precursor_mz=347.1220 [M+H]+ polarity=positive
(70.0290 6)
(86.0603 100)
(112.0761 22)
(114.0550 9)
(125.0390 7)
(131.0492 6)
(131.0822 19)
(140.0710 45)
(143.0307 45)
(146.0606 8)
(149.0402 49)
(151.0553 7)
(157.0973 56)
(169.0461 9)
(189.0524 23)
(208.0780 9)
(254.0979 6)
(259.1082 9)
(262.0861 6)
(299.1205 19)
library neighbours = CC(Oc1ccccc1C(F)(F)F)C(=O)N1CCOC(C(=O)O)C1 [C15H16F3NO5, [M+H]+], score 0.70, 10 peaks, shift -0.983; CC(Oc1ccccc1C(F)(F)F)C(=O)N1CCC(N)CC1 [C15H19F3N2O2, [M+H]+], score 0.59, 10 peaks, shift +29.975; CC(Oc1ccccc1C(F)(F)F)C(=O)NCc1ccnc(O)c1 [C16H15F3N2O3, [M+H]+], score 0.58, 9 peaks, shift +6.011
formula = C15H17F3N2O4
fragments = 189.0524 C9H8F3O+; 157.0973 C7H13N2O2+; 149.0402 C9H6FO+; 143.0307 C7H5F2O+; 140.0710 C7H10NO2+; 131.0822 C5H11N2O2+; 112.0761 C6H10NO+; 86.0603 C4H8NO+
smiles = CC(Oc1ccccc1C(F)(F)F)C(=O)N1CCOC(C(N)=O)C1
name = 4-{2-[2-(trifluoromethyl)phenoxy]propanoyl}morpholine-2-carboxamide
instrument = Bruker timsTOF Pro 2
collision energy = 40 eV
ccs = 168.9
